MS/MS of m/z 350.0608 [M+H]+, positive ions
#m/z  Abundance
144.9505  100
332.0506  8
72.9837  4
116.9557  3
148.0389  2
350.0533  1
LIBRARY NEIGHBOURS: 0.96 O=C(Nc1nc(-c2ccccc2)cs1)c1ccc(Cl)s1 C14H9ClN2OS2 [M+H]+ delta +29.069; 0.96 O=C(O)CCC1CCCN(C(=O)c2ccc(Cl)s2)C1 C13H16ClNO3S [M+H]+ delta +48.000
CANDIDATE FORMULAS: C17H16ClNO3S (-1.2 ppm), C11H11N9OS2 (+2.1 ppm), C12H16ClF4NO2S (+2.5 ppm), C18H11F4NS (-3.8 ppm), C12H10F3N3O6 (+3.9 ppm); 53 CHNOPSFCl formulas within 5 ppm
FORMULA: C17H16ClNO3S
GROUPS: lactam; ketone; alcohol; benzene ring; thiophene; aryl chloride
SMILES: CC(C)N1C(=O)C(O)(CC(=O)c2ccc(Cl)s2)c2ccccc21
INSTRUMENT: Orbitrap ID-X
COLLISION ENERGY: merged NCE 15/20/60
